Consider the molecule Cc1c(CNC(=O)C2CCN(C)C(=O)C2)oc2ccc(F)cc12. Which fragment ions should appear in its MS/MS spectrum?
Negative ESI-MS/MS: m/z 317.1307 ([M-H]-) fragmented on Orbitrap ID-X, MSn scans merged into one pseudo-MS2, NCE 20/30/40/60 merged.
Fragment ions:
LARGE (> 30 %)	41.998 [CNO-] 151.056 [C9H8FO-] 155.083 [C7H11N2O2-] 317.131 [C17H18FN2O3-]
MEDIUM (5–30 %)	108.057 121.046 [C8H6F-] 178.067 [C10H9FNO-] 179.083
